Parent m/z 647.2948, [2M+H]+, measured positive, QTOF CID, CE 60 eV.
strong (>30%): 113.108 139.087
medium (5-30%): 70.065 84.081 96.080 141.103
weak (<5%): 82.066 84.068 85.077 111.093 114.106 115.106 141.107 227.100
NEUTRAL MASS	323.1445
FORMULA	C16H19F2N3O2
SMILES	O=C(NCCc1cccc(F)c1F)N1CCN(C2CC2)C(=O)C1
